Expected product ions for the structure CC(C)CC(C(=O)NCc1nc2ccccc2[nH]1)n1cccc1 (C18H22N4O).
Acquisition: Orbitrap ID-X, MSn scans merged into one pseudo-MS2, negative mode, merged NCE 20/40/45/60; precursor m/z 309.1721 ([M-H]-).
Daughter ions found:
Dominant (>30%)	117.0459 130.0536 146.0723
Intermediate (5-30%)	41.0144 309.1721
Minor (<5%)	41.9982
